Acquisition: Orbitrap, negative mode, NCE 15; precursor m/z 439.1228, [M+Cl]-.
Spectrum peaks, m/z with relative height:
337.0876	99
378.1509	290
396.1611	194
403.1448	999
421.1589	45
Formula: C24H21FN2O3
To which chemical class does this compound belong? Benzenoids > Naphthalenes
Structure, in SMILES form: CC(C(=O)Nc1cc(C#N)ccc1CCCC(=O)O)c1ccc(F)c2ccccc12
Compound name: ONO-AE3-208
